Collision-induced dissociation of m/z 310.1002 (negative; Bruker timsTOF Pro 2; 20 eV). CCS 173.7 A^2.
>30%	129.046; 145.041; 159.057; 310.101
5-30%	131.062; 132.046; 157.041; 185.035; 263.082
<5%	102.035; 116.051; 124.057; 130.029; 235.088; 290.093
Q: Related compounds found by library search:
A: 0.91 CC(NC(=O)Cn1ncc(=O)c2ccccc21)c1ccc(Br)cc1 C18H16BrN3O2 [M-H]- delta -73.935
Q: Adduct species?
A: [M-H]-
Q: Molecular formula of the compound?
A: C17H14FN3O2
Q: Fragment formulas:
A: 159.057 C9H7N2O-, 145.041 C8H5N2O-, 129.046 C8H5N2-
Q: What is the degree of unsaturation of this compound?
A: 12
Q: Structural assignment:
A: C(C(=O)Nc1cccc(C)c1F)n1ncc(=O)c2ccccc21
